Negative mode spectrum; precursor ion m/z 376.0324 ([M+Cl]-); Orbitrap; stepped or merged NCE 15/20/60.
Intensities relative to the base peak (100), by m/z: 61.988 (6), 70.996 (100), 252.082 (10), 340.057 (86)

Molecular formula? C17H12FN3O2S. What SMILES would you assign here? O=C(Nc1ccc(C(=O)c2ccc(F)cc2)cc1)c1snnc1C.
